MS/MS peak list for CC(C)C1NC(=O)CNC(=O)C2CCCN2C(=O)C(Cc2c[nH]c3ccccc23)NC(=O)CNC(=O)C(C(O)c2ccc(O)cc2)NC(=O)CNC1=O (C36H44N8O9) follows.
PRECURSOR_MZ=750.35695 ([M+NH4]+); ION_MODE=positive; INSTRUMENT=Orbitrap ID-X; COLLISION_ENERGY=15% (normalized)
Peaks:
strong (>30%): 715.31897 [C36H43N8O8+]
medium (5-30%): 311.17157 497.25027 733.32886 [C36H45N8O9+]
